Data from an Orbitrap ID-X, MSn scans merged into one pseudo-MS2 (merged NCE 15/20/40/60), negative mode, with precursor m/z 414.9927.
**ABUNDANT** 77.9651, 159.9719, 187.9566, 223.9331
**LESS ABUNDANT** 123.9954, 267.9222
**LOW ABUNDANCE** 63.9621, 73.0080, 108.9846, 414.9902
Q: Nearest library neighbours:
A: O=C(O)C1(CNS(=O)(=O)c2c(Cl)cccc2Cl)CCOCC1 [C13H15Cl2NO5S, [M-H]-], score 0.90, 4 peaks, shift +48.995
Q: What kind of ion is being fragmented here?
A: [M-H]-
Q: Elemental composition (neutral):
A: C16H14Cl2N2O5S
Q: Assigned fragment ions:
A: 77.9651 NO2S-
Q: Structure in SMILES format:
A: S(N)(=O)(=O)c1cc(C(=O)OCCNC(=O)c2ccccc2)c(Cl)cc1Cl
